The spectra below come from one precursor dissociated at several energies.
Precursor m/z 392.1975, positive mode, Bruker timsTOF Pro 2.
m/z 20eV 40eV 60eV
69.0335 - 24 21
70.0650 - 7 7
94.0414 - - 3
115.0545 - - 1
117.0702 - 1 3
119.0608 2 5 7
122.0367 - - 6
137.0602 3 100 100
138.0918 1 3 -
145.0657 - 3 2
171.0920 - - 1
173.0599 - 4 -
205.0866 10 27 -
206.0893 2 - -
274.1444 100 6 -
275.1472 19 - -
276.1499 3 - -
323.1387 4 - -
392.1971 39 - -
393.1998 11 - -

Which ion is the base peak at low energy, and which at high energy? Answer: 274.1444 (C16H20NO3+) and 137.0602 (C8H9O2+), respectively.
1. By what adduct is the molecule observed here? [M+H]+
2. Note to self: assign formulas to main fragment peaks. 274.1444 C16H20NO3+; 205.0866 C12H13O3+; 137.0602 C8H9O2+; 69.0335 C4H5O+
3. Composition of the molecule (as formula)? C23H25N3O3
4. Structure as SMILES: COc1cc(CN2CCCC2c2nc3ccccc3[nH]2)ccc1OC(=O)C1CC1
